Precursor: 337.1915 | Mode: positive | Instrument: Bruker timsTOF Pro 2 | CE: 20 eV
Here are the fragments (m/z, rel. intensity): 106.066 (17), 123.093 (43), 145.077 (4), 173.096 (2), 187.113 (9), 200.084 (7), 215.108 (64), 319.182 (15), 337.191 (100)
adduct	[M+H]+
formula	C21H24N2O2
groups	amide; benzene ring; pyridine
smiles	Cc1cc2c(cc1C)C1(CCO2)CC1C(=O)NC(C)c1ccccn1
